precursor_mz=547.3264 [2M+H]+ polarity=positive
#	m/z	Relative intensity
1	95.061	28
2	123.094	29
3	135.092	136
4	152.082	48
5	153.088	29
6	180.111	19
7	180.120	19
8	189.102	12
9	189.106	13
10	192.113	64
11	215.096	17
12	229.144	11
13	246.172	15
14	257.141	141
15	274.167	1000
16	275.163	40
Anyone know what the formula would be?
C14H19N5O
Tentative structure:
CCn1ccnc(NCC2CCc3nccn3C2)c1=O
Instrument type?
Bruker timsTOF Pro 2
Which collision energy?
60 eV
CCS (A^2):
214.7
